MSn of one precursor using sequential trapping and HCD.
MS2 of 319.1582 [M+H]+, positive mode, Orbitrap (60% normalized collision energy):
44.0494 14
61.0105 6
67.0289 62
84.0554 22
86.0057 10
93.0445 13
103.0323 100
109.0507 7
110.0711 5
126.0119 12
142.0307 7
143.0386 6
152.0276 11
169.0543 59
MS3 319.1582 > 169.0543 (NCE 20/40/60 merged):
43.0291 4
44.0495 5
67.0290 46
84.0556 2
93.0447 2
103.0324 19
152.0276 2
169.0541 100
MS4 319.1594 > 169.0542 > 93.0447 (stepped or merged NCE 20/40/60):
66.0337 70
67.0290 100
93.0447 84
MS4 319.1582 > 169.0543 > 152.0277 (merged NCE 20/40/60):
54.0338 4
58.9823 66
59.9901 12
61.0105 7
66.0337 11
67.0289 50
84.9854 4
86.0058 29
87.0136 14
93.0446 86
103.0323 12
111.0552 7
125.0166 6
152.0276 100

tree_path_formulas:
C16H23N4OS+ -(C10H14O)-> C6H9N4S+ -(H3N)-> C6H6N3S+
{"formula": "C16H22N4OS", "smiles": "Cc1ccc(C(C)C)c(OCCSc2nc(N)cc(N)n2)c1"}
